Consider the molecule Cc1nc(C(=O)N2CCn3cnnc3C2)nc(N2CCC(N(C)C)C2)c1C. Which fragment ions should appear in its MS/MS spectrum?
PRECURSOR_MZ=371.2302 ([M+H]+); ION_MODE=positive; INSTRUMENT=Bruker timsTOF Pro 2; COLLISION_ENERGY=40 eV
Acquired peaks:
> 30 % at m/z 174.1041; 204.1378; 219.1616.
5–30 % at m/z 98.0968; 134.0724; 148.0879; 157.0766; 162.1055; 176.1189; 177.1138; 189.1158; 191.1296; 191.1335; 286.1456; 298.1419; 326.1653; 326.1718; 343.1968; 344.2105; 371.2316.
CCS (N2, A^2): 185.3
